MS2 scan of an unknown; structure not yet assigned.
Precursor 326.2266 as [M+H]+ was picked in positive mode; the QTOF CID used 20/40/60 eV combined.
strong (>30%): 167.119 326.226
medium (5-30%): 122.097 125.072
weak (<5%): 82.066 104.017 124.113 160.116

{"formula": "C17H31N3OS", "smiles": "CCC1(CC)CN(C(=O)NCC2CCN(C3CC3)C2)CCS1"}
